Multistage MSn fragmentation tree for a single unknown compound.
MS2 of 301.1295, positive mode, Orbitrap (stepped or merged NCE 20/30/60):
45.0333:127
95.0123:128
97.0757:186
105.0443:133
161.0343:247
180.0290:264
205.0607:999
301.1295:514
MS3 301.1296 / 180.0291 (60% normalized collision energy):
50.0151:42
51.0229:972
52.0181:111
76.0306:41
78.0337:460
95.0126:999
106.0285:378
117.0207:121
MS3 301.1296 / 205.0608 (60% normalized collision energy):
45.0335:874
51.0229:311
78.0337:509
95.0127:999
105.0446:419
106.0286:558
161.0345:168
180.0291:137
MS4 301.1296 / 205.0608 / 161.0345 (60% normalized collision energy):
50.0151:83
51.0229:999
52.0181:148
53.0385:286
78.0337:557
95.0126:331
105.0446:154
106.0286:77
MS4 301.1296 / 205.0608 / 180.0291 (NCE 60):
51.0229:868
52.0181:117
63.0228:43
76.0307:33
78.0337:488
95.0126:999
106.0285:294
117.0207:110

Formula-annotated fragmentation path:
C15H17N4O3+, minus C5H8N2 gives C10H9N2O3+, minus C2H4O gives C8H5N2O2+
ADDUCT	[M+H]+
FORMULA	C15H16N4O3
SMILES	Cc1cc(C)n(CCNC(=O)c2cc(-c3ccco3)on2)n1
